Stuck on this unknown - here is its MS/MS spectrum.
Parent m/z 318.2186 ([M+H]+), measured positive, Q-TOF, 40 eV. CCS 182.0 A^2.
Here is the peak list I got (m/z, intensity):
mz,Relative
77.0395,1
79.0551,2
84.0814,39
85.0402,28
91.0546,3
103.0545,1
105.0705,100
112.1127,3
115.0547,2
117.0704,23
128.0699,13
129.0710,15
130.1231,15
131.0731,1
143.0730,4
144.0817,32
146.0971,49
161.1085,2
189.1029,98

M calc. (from [M+H]+): 318.2186 - 1.0073 = 317.2113 Da
How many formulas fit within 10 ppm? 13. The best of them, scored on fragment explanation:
C11H27N9S +1.0 ppm, 34%
C18H27N3O2 +3.1 ppm, 97%
C11H24FN9O +8.0 ppm, 49%
C13H25F2N7 -8.3 ppm, 35%
C23H27N -9.5 ppm, 64%
m/z 189.1029 is explained by C18H27N3O2 as C11H13N2O+; no subformula of C23H27N matches it.
The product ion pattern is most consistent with C18H27N3O2 (mass error +3.1 ppm, RDBE 7).
Product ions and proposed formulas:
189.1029 C11H13N2O+, loss of C7H15NO
146.0971 C10H12N+, loss of C8H16N2O2
144.0817 C10H10N+, loss of C8H18N2O2
105.0705 C8H9+, loss of C10H19N3O2
84.0814 C5H10N+, loss of C13H18N2O2; tetrahydropyridinium (piperidine type)
For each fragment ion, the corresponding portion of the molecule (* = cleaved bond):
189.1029 *C(=O)NCC1Cc2ccccc2CN1
146.0971 *CC1Cc2ccccc2CN1
144.0817 *CC1Cc2ccccc2CN1
105.0705 *Cc1ccccc1C*
Note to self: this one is CCOC1CCN(C(=O)NCC2Cc3ccccc3CN2)CC1, C18H27N3O2.
